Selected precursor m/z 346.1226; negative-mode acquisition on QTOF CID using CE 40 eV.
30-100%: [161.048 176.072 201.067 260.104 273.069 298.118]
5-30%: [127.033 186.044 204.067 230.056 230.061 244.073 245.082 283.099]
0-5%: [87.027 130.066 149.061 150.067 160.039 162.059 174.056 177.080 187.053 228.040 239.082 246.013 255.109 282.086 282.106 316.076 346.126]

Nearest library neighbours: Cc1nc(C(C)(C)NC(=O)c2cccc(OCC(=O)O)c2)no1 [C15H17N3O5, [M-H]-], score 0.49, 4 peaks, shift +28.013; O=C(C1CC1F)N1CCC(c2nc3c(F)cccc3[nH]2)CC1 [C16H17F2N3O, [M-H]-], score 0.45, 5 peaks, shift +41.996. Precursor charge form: [M-H]-. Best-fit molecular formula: C17H21N3O3S. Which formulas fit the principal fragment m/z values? 273.069 C14H13N2O2S-; 201.067 C11H9N2O2-; 186.044 C10H6N2O2-; 176.072 C10H10NO2-; 161.048 C9H7NO2-. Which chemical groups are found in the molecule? methoxy, urea, benzene ring, thiazole. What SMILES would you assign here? C(C)c1cnc(NC(=O)N2CCc3cc(OC)c(OC)cc3C2)s1.
